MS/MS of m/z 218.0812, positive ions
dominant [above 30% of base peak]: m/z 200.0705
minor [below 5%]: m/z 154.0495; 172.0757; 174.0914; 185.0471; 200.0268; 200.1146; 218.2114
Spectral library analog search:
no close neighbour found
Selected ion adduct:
[M+H]+
Neutral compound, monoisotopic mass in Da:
217.0739
Candidate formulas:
C12H11NO3 (+0.1 ppm), C10H13F2NS (+1.1 ppm), C7H12ClN5O (+4.1 ppm), C7H14F3NOS (-4.1 ppm), C6H12N5O2P (+4.9 ppm)
Which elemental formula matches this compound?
C12H11NO3
Composition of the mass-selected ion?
C12H12NO3+
Report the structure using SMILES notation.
COc1cccc(-c2c[nH]cc2C(=O)O)c1
Instrument:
Orbitrap ID-X
CE:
NCE 20%
